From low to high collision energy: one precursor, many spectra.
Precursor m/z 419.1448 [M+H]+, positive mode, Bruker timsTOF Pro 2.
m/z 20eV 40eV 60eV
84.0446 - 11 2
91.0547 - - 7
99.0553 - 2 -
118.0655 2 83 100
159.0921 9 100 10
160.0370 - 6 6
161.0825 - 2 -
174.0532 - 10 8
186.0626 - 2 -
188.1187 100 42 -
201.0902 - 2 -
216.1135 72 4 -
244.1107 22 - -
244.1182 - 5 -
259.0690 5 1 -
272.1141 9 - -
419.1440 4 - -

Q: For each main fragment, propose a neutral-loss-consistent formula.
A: 84.0446 C4H6NO+
Q: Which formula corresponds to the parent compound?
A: C19H17F3N6O2
Q: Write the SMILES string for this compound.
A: Cc1ccc(-c2nnn(C(C)C(=O)NCC(=O)Nc3ccc(F)c(F)c3F)n2)cc1
Q: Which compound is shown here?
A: 2-[5-(4-methylphenyl)-2H-1,2,3,4-tetrazol-2-yl]-N-{[(2,3,4-trifluorophenyl)carbamoyl]methyl}propanamide
